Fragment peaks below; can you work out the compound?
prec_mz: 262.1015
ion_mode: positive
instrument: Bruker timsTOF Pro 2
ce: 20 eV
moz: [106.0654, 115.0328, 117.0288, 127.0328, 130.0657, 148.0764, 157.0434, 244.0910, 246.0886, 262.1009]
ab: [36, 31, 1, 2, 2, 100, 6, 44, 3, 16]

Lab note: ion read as [M+H]+, so M = 262.1015 - 1.0073 = 261.0942 Da.
24 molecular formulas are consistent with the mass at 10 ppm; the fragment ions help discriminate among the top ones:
C10H16FN3O2S -1.9 ppm, 78%
C13H15N3OS +2.5 ppm, 98%
C11H17FNO3P +4.7 ppm, 79%
C15H16ClNO +8.4 ppm, 61%
C13H15N3OS is favoured by the fragmentation data (+2.5 ppm; RDBE 8).
Key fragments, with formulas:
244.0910 C13H14N3S+, loss of water (H2O)
148.0764 C9H10NO+, loss of C4H6N2S
115.0328 C4H7N2S+, loss of C9H9NO
106.0654 C7H8N+, loss of C6H8N2OS
Substructure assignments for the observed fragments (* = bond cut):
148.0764 *Cc1ccccc1NC(C)=O
115.0328 *Nc1ncc(C)s1
Our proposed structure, CC(=O)Nc1ccccc1CNc1ncc(C)s1, matches the formula C13H15N3OS.
